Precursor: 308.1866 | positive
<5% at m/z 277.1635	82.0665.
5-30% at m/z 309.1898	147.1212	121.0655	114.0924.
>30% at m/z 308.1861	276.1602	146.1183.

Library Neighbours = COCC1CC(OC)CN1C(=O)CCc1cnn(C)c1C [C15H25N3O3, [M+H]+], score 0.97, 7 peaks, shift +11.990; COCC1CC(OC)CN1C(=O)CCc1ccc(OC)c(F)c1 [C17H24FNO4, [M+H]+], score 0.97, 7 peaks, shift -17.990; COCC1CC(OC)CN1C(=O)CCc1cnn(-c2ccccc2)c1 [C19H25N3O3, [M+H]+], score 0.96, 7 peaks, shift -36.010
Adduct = [M+H]+
Formula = C17H25NO4
Fragments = 276.1602 C16H22NO3+, 146.1183 C7H16NO2+, 121.0655 C8H9O+, 114.0924 C6H12NO+
Smiles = COCC1CC(OC)CN1C(=O)CCc1ccc(OC)cc1
Instrument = Bruker timsTOF Pro 2
Collision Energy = 20 eV
Ccs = 168.4
